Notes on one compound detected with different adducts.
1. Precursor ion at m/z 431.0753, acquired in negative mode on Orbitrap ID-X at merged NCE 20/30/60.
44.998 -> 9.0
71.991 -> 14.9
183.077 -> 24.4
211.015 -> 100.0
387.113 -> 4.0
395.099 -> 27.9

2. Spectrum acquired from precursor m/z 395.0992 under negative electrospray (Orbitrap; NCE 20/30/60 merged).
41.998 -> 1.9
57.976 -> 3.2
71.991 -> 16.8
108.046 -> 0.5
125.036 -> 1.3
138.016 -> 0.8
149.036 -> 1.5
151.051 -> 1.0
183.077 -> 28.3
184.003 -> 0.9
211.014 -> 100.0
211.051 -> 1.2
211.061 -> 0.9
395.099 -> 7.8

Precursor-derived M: 396.1059 from 431.0753 as [M+Cl]-, 396.1065 from 395.0992 as [M-H]-.
{"formula": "C17H18F2N4O3S", "fragments": "from the [M+Cl]- precursor, 395.099 C17H17F2N4O3S-; 211.015 C9H5F2N2S-", "smiles": "COC1CC(C(N)=O)N(CC(=O)Nc2nc(-c3ccc(F)c(F)c3)cs2)C1"}
